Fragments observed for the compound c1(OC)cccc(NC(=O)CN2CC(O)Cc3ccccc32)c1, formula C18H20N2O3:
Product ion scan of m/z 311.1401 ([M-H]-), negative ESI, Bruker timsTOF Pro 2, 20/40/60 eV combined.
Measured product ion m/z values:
peak_mz,INTENSITY [%]
107.038,81
116.051,3
122.061,100
134.025,6
142.066,3
164.072,5
293.130,92
311.141,40
CCS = 177.2
